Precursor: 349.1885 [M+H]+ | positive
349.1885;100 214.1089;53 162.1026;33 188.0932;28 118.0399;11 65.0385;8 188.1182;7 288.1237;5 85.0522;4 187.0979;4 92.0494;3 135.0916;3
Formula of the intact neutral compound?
C18H20N8
Main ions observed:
214.1089 C11H12N5+, 188.1182 C11H14N3+, 188.0932 C9H10N5+, 162.1026 C9H12N3+, 118.0399 C6H4N3+
What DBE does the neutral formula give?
13
Top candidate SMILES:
c1cn(-c2cc(N3CCN(c4cc(C5CC5)ncn4)CC3)ncn2)cn1
What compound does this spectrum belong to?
4-[4-(6-cyclopropylpyrimidin-4-yl)piperazin-1-yl]-6-(1H-imidazol-1-yl)pyrimidine
Which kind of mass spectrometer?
Orbitrap ID-X, MSn scans merged into one pseudo-MS2
Collision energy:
merged NCE 20/40/45/60
